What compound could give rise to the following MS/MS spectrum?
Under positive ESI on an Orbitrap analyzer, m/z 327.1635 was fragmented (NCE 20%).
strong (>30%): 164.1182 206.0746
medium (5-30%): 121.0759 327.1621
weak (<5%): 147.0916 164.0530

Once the [M+H]+ adduct is accounted for, M = 327.1635 - 1.0073 = 326.1562 Da.
formula_candidates=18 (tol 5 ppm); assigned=C18H22N4S; error=-0.9 ppm; rdbe=10
Main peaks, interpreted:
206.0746 C10H12N3S+, loss of C8H11N
164.1182 C9H14N3+, loss of C9H9NS
164.0530 C9H10NS+, loss of C9H13N3
121.0759 C7H9N2+, loss of C11H14N2S
The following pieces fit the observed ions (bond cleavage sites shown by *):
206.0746 *C(=S)N1CCN(c2ccccn2)CC1
164.1182 *N1CCN(c2ccccn2)CC1
164.0530 *C(=S)Nc1ccc(C)cc1C
The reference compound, Cc1ccc(NC(=S)N2CCN(c3ccccn3)CC2)c(C)c1, has the formula C18H22N4S.
